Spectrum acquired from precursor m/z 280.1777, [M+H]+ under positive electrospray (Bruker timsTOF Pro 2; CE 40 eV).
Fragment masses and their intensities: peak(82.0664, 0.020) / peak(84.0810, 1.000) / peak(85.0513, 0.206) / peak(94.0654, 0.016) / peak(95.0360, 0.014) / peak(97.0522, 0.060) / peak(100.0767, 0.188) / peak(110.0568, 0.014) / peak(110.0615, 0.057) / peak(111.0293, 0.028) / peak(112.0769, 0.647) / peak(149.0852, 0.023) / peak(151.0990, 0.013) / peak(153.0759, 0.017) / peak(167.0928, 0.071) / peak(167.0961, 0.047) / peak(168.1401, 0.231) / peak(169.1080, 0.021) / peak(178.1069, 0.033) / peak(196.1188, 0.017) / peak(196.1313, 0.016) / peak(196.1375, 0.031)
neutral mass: 279.1695
precursor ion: C13H22N5O2+
diagnostic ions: 84.0810 = tetrahydropyridinium (piperidine type)
formula: C13H21N5O2
groups: amide; piperidine
smiles: CC(C)(C)C(=O)N1CCCC(C(=O)Nc2nnc[nH]2)C1
